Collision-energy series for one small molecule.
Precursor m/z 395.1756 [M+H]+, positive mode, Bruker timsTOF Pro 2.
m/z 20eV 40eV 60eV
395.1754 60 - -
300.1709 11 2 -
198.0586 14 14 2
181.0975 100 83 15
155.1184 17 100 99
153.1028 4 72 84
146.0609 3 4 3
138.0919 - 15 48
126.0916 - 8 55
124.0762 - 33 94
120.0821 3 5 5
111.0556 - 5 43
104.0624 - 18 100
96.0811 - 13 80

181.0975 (C9H13N2O2+) dominates at low energy and 104.0624 (C8H8+) at high energy.
Fragments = 300.1709 C17H22N3O2+, 198.0586 C9H12NO2S+, 181.0975 C9H13N2O2+, 155.1184 C8H15N2O+, 153.1028 C8H13N2O+, 138.0919 C8H12NO+, 126.0916 C7H12NO+, 124.0762 C7H10NO+
Formula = C18H26N4O4S
Smiles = CNS(=O)(=O)Cc1ccc(CNC(=O)N2CCCC3C(=O)N(C)CC32)cc1
